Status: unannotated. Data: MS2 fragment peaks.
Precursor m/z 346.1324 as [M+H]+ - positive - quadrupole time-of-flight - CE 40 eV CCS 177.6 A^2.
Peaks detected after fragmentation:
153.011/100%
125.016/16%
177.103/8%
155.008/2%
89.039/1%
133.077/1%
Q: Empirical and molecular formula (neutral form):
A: C18H20ClN3O2
Q: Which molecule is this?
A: 2-chloro-6-methyl-N-{[6-(morpholin-4-yl)pyridin-2-yl]methyl}benzamide
Q: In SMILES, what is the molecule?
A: Cc1cccc(Cl)c1C(=O)NCc1cccc(N2CCOCC2)n1
